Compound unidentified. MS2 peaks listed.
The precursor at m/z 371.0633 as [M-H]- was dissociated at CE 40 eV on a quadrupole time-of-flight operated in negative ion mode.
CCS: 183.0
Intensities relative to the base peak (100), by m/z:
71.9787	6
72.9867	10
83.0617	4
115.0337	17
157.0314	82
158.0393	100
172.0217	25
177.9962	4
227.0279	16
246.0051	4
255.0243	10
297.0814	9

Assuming [M-H]-, what neutral mass results? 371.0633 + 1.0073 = 372.0706 Da.
Taking C14H14F2N4O4S from the 165 candidates at 10 ppm (+0.5 ppm error, RDBE 9).
With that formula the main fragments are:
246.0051 C9H6F2NO3S-, loss of C5H7N3O
172.0217 C7H4F2NO2-, loss of C7H9N3O2S
158.0393 C5H8N3OS-, loss of C9H5F2NO3
Likely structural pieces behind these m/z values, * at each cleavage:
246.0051 *SCC(=O)Nc1ccc2c(c1)OC(F)(F)O2
172.0217 *Nc1ccc2c(c1)OC(F)(F)O2
158.0393 *Sc1nnc(O)n1CCC
Verdict: n1nc(SCC(=O)Nc2ccc3c(c2)OC(F)(F)O3)n(CCC)c1O (formula C14H14F2N4O4S).
